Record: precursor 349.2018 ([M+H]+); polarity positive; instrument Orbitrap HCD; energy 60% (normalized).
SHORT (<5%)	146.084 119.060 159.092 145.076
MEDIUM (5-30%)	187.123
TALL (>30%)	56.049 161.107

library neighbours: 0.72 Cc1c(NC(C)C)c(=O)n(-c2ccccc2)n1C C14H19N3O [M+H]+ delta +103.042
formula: C21H24N4O
precursor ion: C21H25N4O+
smiles: Cc1ccc(NC(=O)N2CC(n3c(C(C)C)nc4ccccc43)C2)cc1
